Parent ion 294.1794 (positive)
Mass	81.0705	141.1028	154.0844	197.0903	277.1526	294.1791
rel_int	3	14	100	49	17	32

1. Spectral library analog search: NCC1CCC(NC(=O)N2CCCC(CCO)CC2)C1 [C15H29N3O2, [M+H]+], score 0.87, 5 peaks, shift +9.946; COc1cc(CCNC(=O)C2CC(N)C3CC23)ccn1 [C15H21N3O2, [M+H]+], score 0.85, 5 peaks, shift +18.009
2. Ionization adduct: [M+H]+
3. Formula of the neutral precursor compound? C13H22F3N3O
4. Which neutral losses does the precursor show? H3N (ammonia) to 277.1526
5. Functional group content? primary amine; urea; trifluoromethyl
6. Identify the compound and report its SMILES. C(=O)(NC1CCC(CN)C1)N1CC(C)(CC(F)(F)F)C1
7. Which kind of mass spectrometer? Bruker timsTOF Pro 2
8. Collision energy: 20 eV
9. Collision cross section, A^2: 172.6
